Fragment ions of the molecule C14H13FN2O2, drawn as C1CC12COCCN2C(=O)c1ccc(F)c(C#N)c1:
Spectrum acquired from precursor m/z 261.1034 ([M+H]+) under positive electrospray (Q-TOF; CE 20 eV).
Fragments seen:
INTENSE (>30%):
148.020 [C8H3FNO+] / 192.046 [C10H7FNO2+]
MODERATE (5-30%):
191.063 [C10H8FN2O+] / 261.104 [C14H14FN2O2+]
FAINT (<5%):
96.081 [C6H10N+]
